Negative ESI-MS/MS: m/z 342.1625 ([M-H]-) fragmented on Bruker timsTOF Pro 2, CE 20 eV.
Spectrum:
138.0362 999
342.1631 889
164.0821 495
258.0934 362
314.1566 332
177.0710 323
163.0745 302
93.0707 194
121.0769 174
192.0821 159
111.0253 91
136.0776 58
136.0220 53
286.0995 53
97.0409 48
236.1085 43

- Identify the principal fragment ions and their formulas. 258.0934 C15H13FNO2-; 164.0821 C8H10N3O-; 138.0362 C7H5FNO-
- m/z 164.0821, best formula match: C8H10N3O-
- The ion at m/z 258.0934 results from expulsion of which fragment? C4H8N2
- Formula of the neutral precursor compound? C19H22FN3O2
- Structure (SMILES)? C#CCCC1(CCC(=O)NC2CC(C)(C)Oc3cc(F)ccc32)N=N1
